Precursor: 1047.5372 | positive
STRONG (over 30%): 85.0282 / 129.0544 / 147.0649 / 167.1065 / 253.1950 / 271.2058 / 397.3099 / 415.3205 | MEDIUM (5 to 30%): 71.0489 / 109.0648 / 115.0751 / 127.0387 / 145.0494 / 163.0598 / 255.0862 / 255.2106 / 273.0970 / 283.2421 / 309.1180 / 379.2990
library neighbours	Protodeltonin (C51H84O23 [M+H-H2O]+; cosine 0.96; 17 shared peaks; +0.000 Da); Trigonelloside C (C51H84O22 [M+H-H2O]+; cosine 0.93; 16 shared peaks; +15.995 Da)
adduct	[M+H-H2O]+
neutral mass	1064.5403
formula	C51H84O23
fragments	273.0970 C12H17O7+, 255.0862 C12H15O6+, 163.0598 C6H11O5+, 147.0649 C6H11O4+, 145.0494 C6H9O4+, 129.0544 C6H9O3+, 85.0282 C4H5O2+, 71.0489 C4H7O+
class	Lipids and lipid-like molecules / Steroids and steroid derivatives
groups	alcohol, glycoside, steroid-type tetracycle
smiles	CC(CCC1(O)OC2CC3C4CC=C5CC(OC6OC(CO)C(O)C(OC7OC(CO)C(O)C(O)C7O)C6OC6OC(C)C(O)C(O)C6O)CCC5(C)C4CCC3(C)C2C1C)COC1OC(CO)C(O)C(O)C1O
name	Protogracillin
main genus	Dioscorea
instrument	Orbitrap ID-X
collision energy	NCE 20
